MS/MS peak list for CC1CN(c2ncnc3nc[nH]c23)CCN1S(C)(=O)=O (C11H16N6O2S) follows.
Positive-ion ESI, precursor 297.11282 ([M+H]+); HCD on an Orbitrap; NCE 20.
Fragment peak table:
strong (>30%): 297.11313 [C11H17N6O2S+]
medium (5-30%): 136.06174 [C5H6N5+]
